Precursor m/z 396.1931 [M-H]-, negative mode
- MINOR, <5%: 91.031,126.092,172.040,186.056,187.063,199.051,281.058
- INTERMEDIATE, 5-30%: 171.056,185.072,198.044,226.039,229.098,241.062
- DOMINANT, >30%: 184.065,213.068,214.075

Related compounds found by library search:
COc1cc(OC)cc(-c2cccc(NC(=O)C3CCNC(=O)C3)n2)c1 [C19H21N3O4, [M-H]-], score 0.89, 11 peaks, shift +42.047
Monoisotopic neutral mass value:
397.2002
Identify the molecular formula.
C22H27N3O4
Formula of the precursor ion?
C22H26N3O4-
Putative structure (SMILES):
c1(OC)cc(OC)cc(-c2cccc(NC(=O)C3CC(=O)N(C(C)(C)C)C3)n2)c1
Which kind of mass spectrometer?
Bruker timsTOF Pro 2
Energy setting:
60 eV
CCS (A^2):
209.4
